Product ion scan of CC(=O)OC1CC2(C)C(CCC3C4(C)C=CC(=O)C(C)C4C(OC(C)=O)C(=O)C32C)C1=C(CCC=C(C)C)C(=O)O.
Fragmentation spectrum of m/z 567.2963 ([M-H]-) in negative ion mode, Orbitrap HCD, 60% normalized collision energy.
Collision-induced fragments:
59.0135 : 1.000 / 121.0657 : 0.088 / 135.0813 : 0.143 / 161.0606 : 0.081 / 187.0759 : 0.030 / 217.1227 : 0.024 / 373.2148 : 0.025
